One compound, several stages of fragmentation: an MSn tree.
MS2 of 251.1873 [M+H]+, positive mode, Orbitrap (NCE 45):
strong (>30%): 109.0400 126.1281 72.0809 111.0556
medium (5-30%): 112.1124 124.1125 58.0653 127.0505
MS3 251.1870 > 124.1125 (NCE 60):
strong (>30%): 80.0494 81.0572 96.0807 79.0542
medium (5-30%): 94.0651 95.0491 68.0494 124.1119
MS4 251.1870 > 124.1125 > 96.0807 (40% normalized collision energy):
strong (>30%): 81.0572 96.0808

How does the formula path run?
C13H23N4O+ -(C5H9N3O)-> C8H14N+ -(C2H4)-> C6H10N+
FORMULA: C13H22N4O
NAME: N-[(1-ethylpiperidin-3-yl)methyl]-1-methyl-1H-pyrazole-3-carboxamide
SMILES: CCN1CCCC(CNC(=O)c2ccn(C)n2)C1
